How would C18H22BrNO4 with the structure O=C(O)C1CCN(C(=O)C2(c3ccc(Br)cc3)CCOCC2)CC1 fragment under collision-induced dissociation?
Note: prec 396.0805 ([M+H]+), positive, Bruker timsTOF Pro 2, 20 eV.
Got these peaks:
[112.076, 7] / [130.087, 15] / [168.965, 2] / [239.007, 100] / [396.082, 60]
CCS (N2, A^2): 180.8
